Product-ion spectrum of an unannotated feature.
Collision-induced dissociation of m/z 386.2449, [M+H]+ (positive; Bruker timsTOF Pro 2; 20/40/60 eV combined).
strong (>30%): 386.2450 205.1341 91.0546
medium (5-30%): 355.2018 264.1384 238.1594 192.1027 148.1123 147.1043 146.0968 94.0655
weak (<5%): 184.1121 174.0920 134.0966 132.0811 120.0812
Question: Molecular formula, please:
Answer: C22H31N3O3
Question: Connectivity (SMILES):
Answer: CNC(=O)c1ccc(C2CCCCN2CC(O)COCc2ccccc2)n1C
